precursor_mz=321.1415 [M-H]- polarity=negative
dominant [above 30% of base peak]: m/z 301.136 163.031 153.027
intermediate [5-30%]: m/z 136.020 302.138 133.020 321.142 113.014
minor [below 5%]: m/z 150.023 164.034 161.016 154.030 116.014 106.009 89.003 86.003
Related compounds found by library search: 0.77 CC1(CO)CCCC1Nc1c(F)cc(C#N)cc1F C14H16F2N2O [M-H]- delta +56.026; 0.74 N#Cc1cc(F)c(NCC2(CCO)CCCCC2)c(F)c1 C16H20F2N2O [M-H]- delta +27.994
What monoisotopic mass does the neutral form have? 322.1493
MolecularFormula: C17H20F2N2O2
What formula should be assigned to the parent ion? C17H19F2N2O2-
Connectivity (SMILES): N#Cc1cc(F)c(NCC2CCC3(CCOCC3)C2O)c(F)c1
MS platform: Bruker timsTOF Pro 2
Collision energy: stepped 20/40/60 eV
CCS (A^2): 195.4
